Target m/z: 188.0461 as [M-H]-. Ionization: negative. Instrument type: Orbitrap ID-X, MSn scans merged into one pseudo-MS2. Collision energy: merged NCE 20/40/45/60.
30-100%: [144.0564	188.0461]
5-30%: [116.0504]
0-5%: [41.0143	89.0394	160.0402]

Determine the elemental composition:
C9H7N3O2
Molecular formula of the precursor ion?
C9H6N3O2-
Substructure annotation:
carboxylic acid, benzene ring
Connectivity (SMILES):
O=C(O)c1ccc(-c2ncn[nH]2)cc1
